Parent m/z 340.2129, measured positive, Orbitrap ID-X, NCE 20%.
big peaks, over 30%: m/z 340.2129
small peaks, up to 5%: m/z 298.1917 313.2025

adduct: [M+H]+
formula: C19H25N5O
smiles: O=C(Cc1ccc(-n2cnnc2)cc1)N1CCC2(CCNCC2)CC1
